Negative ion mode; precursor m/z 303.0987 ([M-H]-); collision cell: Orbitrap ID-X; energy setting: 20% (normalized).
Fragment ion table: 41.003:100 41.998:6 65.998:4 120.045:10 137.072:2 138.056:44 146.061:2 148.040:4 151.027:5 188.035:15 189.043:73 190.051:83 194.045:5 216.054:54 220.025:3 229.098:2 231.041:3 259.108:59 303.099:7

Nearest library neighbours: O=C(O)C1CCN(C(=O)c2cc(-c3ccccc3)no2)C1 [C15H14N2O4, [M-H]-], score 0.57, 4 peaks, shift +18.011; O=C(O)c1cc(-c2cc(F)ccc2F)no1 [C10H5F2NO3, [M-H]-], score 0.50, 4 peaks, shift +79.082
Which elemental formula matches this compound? C15H16N2O5
Main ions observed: 190.051 C10H8NO3-; 189.043 C10H7NO3-; 41.003 C2HO-
2D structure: CC(C)c1cc(C(=O)N2CCc3occc3C2C(=O)O)on1
